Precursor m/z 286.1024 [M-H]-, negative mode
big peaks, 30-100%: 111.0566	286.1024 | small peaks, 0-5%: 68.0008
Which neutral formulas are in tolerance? C15H17N3OS (+1.5 ppm), C14H19ClFNO2 (+2.9 ppm), C10H12F3N7 (-3.3 ppm), C10H23FNO3PS (-8.2 ppm); 31 CHNOPSFCl formulas within 10 ppm. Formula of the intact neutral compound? C15H17N3OS. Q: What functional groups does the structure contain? amide, benzene ring. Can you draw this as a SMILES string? CC(C)C(=O)Nc1nnc(C2(c3ccccc3)CC2)s1. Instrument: Bruker timsTOF Pro 2. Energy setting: stepped 20/40/60 eV. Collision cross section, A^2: 175.2.
